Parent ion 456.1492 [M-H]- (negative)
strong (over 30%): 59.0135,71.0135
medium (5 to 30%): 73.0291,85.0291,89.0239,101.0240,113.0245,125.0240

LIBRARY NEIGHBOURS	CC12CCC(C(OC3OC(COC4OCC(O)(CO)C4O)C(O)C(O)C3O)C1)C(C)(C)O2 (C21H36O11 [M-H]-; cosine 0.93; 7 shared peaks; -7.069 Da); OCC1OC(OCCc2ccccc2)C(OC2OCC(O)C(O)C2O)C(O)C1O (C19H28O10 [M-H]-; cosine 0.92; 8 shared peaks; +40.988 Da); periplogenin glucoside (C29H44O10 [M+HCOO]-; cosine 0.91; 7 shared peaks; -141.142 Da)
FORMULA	C20H27NO11
NP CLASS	Amino acids and Peptides; Amino acid glycosides
SMILES	N#CC(OC1OC(COC2OC(CO)C(O)C(O)C2O)C(O)C(O)C1O)c1ccccc1
REPORTED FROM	Prunus armeniaca, Prunus persica, Prunus domestica, Prunus sibirica, among others
INSTRUMENT	Orbitrap ID-X
COLLISION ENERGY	NCE 60
